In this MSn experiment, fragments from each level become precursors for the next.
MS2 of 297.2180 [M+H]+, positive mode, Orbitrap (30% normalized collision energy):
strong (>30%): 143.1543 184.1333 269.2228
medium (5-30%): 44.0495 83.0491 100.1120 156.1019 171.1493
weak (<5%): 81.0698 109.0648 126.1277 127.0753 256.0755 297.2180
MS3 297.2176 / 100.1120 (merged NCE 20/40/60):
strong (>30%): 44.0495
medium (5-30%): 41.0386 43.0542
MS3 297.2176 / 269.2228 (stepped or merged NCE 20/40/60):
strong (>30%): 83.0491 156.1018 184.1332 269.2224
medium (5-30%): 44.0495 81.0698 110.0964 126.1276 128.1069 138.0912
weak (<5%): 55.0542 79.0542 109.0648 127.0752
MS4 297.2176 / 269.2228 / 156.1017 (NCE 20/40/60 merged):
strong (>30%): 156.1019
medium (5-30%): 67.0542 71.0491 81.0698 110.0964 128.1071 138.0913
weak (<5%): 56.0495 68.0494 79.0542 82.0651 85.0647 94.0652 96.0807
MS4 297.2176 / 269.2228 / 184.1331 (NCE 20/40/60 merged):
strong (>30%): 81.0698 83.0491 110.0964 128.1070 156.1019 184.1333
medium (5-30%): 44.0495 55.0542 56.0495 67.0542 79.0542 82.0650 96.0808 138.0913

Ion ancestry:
C16H29N2O3+, minus C10H15NO3 gives C6H14N+
C16H29N2O3+, minus CO gives C15H29N2O2+, minus C7H15N gives C8H14NO2+
C16H29N2O3+, minus CO gives C15H29N2O2+, minus C5H11N gives C10H18NO2+
{"formula": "C16H28N2O3", "smiles": "C(CC(=O)N1CCCNC(=O)C1CC(C)C)C1CCOC1"}
